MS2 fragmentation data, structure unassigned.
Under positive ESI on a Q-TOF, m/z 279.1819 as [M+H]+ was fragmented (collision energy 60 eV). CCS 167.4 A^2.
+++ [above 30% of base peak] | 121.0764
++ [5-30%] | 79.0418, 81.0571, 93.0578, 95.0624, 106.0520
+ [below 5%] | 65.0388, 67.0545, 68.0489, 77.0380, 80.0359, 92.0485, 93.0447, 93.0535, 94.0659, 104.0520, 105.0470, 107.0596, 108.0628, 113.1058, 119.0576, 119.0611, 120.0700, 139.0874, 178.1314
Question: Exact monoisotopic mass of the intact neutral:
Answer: 278.1743
Question: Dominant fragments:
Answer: 121.0764 C7H9N2+; 119.0611 C7H7N2+; 106.0520 C6H6N2+; 95.0624 C5H7N2+; 93.0447 C5H5N2+; 81.0571 C5H7N+; 79.0418 C5H5N+
Question: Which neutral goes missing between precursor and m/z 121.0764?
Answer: C7H14N2O2
Question: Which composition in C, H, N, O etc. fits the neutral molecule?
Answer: C14H22N4O2
Question: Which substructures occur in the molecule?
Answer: amide, aniline nitrogen, pyridine
Question: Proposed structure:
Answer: CN(C)C(=O)C(C)(C)NC(=O)c1cc(N(C)C)ccn1
